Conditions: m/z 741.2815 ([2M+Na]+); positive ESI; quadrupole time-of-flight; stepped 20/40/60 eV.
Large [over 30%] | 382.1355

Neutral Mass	359.1457
Formula	C16H20F3N3O3
